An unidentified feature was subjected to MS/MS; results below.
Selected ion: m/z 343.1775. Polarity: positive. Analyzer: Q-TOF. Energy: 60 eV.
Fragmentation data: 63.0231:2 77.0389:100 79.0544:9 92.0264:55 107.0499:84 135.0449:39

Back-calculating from [M+H]+, 343.1775 - 1.0073 yields a neutral mass of 342.1702 Da.
Elemental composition C18H22N4O3 (+3.0 ppm, RDBE 10), picked from 46 formulas within 10 ppm.
Main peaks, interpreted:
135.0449 C8H7O2+, loss of C10H16N4O; methylenedioxybenzyl or methoxybenzoyl
107.0499 C7H7O+, loss of C11H16N4O2
79.0544 C6H7+, loss of C12H16N4O3
77.0389 C6H5+, loss of C12H18N4O3; phenyl
Give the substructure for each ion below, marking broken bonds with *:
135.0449 *C(=O)c1cccc(OC)c1
107.0499 *c1cccc(OC)c1
79.0544 *c1cccc(*)c1
77.0389 *c1cccc(*)c1
Formula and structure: C18H22N4O3; COc1cccc(C(=O)N2CCCN(c3nc(C4CC4)no3)CC2)c1
